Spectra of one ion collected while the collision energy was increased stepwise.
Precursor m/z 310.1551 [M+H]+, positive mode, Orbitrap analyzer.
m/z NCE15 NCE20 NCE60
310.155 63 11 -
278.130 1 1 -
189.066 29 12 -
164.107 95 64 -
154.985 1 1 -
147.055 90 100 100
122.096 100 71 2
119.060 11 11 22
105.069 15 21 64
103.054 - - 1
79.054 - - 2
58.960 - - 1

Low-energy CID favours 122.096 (C8H12N+), whereas high-energy CID favours 147.055 (C8H7N2O+).
Molecular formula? C18H19N3O2. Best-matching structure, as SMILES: N(CCc1ccccc1)C(=O)CC1Nc2ccccc2NC1=O.
